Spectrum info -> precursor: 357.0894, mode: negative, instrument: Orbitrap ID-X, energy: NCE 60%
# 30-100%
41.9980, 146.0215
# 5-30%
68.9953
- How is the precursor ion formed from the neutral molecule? [M-H]-
- Formula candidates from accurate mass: C8H19ClF4N6OS (+0.3 ppm), C11H20F5O5P (-0.5 ppm), C16H17F3N2O2S (+1.1 ppm), C10H19FN4O7S (+2.3 ppm), C19H16F2N2OS (+4.3 ppm); 61 CHNOPSFCl formulas within 5 ppm
- Best-fit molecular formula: C16H17F3N2O2S
- Proposed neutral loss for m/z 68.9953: C15H16N2O2S
- From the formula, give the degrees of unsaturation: 8
- Tentative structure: O=C(NCCC(CCO)c1cccs1)c1ccc(C(F)(F)F)nc1
